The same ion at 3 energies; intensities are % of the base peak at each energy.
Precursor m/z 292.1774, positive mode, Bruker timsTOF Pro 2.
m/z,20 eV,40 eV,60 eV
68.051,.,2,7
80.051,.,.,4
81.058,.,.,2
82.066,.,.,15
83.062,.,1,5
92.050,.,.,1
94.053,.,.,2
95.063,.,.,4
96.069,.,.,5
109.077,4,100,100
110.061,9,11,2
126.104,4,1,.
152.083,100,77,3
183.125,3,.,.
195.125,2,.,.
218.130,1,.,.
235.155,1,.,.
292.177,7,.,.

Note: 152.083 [C7H10N3O+] is the top peak at low CE, replaced by 109.077 [C6H9N2+] once the energy is high.
Question: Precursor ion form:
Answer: [M+H]+
Question: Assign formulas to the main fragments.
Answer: 152.083 C7H10N3O+; 110.061 C6H8NO+; 109.077 C6H9N2+; 82.066 C5H8N+
Question: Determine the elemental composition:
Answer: C14H21N5O2
Question: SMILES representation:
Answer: Cc1noc(C)c1CN(C)C(=O)NCCc1cnn(C)c1
